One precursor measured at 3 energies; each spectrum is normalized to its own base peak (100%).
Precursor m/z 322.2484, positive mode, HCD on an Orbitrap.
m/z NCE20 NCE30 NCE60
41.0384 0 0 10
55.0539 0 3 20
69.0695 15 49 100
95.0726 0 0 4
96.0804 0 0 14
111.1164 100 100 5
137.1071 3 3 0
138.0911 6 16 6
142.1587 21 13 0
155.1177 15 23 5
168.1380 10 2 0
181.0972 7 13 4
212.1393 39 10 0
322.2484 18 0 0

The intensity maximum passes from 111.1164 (C8H15+) at low energy to 69.0695 (C5H9+) at high energy.
Question: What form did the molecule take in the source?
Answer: [M+H]+
Question: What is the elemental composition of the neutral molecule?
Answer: C18H31N3O2
Question: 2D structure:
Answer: Cc1noc(C)c1C(C)CNC(=O)N(C)C1CCC(C)(C)CC1
